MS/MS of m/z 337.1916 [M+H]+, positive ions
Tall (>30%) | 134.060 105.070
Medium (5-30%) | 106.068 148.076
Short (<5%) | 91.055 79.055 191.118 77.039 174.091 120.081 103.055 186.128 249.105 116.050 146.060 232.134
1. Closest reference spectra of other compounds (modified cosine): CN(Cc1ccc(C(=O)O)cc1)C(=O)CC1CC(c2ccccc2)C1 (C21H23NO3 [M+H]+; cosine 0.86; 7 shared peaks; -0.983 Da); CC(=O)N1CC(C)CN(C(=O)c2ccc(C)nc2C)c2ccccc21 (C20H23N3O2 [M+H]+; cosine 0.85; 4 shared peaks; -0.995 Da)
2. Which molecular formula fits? C21H24N2O2
3. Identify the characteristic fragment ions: 91.055 = benzyl/tropylium; 77.039 = phenyl
4. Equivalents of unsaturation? 11
5. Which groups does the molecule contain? amide, benzene ring
6. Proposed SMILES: C1(N(Cc2cccc(C(N)=O)c2)C(=O)CC(C)c2ccccc2)CC1
7. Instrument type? Bruker timsTOF Pro 2
8. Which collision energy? 40 eV
9. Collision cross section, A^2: 179.6
